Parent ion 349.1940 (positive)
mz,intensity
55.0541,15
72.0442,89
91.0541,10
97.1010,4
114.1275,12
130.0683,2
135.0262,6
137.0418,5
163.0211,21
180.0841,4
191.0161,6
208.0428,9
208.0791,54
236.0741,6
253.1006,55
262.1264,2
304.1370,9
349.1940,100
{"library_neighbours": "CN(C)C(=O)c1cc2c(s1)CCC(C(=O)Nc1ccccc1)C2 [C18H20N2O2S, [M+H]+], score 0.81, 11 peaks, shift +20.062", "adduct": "[M+H]+", "formula": "C19H28N2O2S", "fragments": "304.1370 C17H22NO2S+; 253.1006 C12H17N2O2S+; 208.0791 C11H14NOS+; 208.0428 C10H10NO2S+; 163.0211 C9H7OS+; 114.1275 C7H16N+; 72.0442 C3H6NO+; 55.0541 C4H7+", "neutral_losses": "C2H7N (dimethylamine or ethylamine) to 304.1370", "name": "N5-CYCLOHEPTYL-N2,N2-DIMETHYL-4,5,6,7-TETRAHYDRO-1-BENZOTHIOPHENE-2,5-DICARBOXAMIDE", "smiles": "C1CCCCC(NC(=O)C2CCc3sc(C(=O)N(C)C)cc3C2)C1", "instrument": "Orbitrap ID-X, MSn scans merged into one pseudo-MS2", "collision_energy": "stepped or merged NCE 20/30/40/45/60"}
